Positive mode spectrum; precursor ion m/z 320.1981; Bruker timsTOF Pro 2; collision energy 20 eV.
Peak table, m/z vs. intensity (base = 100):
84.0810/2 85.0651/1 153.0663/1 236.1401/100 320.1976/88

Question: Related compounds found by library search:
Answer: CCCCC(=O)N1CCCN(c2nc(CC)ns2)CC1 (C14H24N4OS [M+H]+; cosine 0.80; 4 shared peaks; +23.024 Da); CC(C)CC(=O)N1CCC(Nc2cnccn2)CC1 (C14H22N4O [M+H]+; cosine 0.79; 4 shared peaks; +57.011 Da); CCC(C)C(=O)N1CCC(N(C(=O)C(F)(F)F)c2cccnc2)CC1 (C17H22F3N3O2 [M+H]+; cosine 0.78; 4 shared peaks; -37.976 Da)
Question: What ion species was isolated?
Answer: [M+H]+
Question: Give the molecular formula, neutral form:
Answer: C17H25N3O3
Question: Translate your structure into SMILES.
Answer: n1(C)c(C(=O)NC2CCN(C(=O)CC(C)C)CC2)cccc1=O
